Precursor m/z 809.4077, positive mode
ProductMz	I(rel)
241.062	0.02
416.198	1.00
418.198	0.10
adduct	[2M+Na]+
formula	C20H31N3O3S
groups	sulfonamide, urea, benzene ring, piperidine, pyrrolidine
smiles	Cc1ccc(C2CCN(C(=O)NCC3CCN(S(C)(=O)=O)CC3)C2)c(C)c1
name	3-(2,4-dimethylphenyl)-N-[(1-methanesulfonylpiperidin-4-yl)methyl]pyrrolidine-1-carboxamide
instrument	Bruker timsTOF Pro 2
collision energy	20/40/60 eV combined
ccs	279.6
